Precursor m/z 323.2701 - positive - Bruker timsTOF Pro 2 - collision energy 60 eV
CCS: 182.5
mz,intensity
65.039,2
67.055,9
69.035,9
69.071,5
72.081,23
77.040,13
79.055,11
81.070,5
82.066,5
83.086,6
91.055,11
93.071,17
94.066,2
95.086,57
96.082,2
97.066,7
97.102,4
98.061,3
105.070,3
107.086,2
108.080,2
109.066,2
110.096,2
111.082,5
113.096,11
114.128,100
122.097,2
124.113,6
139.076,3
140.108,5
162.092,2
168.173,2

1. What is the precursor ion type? [M+H]+
2. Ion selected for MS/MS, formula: C19H35N2O2+
3. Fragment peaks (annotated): 114.128 C7H16N+; 95.086 C7H11+; 72.081 C4H10N+
4. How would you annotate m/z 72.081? C4H10N+
5. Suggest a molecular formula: C19H34N2O2
6. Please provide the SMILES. C=C(C)C1OCCC1C(=O)NCC(C)(C)N1CCCC(CC)C1
